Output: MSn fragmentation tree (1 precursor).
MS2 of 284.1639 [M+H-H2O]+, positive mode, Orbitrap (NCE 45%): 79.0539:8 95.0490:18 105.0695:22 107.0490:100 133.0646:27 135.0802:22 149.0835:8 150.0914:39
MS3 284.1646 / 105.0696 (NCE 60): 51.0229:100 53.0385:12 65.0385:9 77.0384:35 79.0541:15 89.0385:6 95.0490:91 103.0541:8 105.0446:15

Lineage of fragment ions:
C18H22NO2+, minus C10H13NO2 gives C8H9+
Which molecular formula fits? C18H23NO3. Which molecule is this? isoxsuprine. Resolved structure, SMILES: CC(COc1ccccc1)NC(C)C(O)c1ccc(O)cc1.
